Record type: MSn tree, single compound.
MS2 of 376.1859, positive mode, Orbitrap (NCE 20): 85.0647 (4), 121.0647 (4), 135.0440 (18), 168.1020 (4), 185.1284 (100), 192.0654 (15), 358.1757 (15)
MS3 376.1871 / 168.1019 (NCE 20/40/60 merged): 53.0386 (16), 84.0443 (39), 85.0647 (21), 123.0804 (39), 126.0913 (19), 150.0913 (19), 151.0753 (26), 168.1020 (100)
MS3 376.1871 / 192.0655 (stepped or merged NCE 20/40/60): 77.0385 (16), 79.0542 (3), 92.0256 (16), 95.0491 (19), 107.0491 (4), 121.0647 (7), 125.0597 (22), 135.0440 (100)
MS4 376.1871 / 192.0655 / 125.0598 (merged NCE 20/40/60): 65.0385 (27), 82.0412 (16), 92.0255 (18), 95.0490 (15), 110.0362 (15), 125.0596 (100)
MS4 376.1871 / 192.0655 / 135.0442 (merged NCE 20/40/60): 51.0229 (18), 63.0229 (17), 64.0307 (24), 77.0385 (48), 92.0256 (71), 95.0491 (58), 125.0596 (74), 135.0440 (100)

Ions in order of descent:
C19H26N3O5+, minus C10H12N2O3 gives C9H14NO2+
C19H26N3O5+, minus C9H16N2O2 gives C10H10NO3+, minus C3HNO gives C7H9O2+
C19H26N3O5+, minus C9H16N2O2 gives C10H10NO3+, minus C2H3NO gives C8H7O2+
adduct: [M+H]+
formula: C19H25N3O5
smiles: COc1cccc(C(=O)NCC(=O)NC2CCC(=O)NC2C2CCCO2)c1
